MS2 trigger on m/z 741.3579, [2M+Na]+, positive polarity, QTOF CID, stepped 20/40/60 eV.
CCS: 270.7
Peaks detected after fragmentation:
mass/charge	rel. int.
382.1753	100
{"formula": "C19H25N3O4"}
